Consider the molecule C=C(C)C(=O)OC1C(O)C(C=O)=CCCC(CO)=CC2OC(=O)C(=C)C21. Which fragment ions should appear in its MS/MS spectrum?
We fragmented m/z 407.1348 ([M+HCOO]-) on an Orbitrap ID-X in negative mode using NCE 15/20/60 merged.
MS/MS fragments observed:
>30%: 44.998 [CHO2-] / 201.092 [C13H13O2-] / 275.091 [C15H15O5-]
5-30%: 85.029 [C4H5O2-] / 183.081 / 185.097 [C13H13O-] / 231.102 [C14H15O3-] / 407.133
